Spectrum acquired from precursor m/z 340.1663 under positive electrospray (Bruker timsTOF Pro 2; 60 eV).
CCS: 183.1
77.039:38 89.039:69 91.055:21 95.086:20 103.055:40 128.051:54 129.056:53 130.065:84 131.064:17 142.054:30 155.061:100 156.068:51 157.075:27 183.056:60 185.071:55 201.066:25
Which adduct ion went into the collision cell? [M+H]+. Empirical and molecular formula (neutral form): C19H21N3O3. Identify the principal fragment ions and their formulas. 155.061 C10H7N2+, 130.065 C9H8N+, 89.039 C7H5+. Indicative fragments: 91.055 = benzyl/tropylium, 77.039 = phenyl. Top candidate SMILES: O=C(CC1=CCCCC1)NCc1cccc(-n2ccc(C(=O)O)n2)c1.
